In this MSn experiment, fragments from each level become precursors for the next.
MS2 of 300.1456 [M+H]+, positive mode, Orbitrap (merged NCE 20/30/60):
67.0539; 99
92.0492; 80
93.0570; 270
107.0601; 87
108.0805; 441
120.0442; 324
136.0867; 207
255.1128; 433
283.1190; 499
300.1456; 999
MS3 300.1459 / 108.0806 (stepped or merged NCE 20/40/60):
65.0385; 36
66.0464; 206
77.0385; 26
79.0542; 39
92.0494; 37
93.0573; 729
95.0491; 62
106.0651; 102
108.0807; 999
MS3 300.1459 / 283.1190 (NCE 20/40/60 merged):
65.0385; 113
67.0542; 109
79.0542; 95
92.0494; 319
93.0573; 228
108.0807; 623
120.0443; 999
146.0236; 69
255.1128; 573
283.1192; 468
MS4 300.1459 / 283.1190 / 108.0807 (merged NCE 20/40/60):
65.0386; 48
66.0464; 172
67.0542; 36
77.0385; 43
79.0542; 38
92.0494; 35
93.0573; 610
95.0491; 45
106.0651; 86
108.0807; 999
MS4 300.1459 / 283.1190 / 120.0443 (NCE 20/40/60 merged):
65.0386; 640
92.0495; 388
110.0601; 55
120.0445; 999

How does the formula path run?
C15H18N5O2+, minus H3N gives C15H15N4O2+, minus C8H9N3O gives C7H6NO+
1. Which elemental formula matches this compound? C15H17N5O2
2. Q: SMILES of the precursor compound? Cn1nnc2c1CC(C(=O)Nc1ccc(C(N)=O)cc1)CC2
